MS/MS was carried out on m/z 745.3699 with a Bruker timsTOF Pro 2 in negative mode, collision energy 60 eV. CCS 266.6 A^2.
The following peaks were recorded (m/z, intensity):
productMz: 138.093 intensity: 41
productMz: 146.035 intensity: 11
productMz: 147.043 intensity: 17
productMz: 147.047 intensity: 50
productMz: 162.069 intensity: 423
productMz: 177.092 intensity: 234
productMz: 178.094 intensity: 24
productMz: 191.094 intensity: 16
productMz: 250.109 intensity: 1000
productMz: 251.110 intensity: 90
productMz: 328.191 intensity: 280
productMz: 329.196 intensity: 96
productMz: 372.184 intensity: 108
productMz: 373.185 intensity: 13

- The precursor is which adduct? [2M-H]-
- What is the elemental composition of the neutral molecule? C21H27NO5
- Elucidated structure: C1CN(C(=O)CC2C=CCCC2)C(CC(=O)O)c2cc(OC)c(OC)cc21
